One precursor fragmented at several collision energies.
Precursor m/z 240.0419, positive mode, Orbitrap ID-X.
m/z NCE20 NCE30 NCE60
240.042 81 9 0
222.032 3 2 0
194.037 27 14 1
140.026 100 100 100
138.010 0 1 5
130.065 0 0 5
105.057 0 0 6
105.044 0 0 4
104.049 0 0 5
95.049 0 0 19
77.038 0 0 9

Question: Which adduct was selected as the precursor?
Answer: [M+H]+
Question: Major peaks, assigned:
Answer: 194.037 C10H9ClNO+; 140.026 C7H7ClN+
Question: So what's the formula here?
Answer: C11H10ClNO3
Question: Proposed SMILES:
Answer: Clc1ccccc1N1CC(C(=O)O)CC1=O
